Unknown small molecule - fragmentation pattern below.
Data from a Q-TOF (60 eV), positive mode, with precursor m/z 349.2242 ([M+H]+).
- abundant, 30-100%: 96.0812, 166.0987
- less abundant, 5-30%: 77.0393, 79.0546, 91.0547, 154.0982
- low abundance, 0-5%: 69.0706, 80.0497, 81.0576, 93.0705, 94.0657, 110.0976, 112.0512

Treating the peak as [M+H]+ leaves a neutral of 349.2242 - 1.0073 = 348.2169 Da.
22 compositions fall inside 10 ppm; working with C18H28N4O3 (+2.2 ppm; RDBE 7).
MS2 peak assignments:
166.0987 C8H12N3O+, loss of C10H17NO2
154.0982 C7H12N3O+, loss of C11H17NO2
96.0812 C6H10N+, loss of C12H19N3O3
93.0705 C7H9+, loss of C11H20N4O3
91.0547 C7H7+, loss of C11H22N4O3
79.0546 C6H7+, loss of C12H22N4O3
77.0393 C6H5+, loss of C12H24N4O3
Observed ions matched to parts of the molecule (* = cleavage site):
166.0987 *Cn1nc2n(c1=O)CCCCC2
154.0982 *n1nc2n(c1=O)CCCCC2
93.0705 *C1CC(*)C12CCC2
91.0547 *C1CC(*)C12CCC2
The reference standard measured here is N-{3-ethoxyspiro[3.3]heptan-1-yl}-2-{3-oxo-2H,3H,5H,6H,7H,8H,9H-[1,2,4]triazolo[4,3-a]azepin-2-yl}acetamide, C18H28N4O3, C1(NC(=O)Cn2nc3n(c2=O)CCCCC3)CC(OCC)C12CCC2.
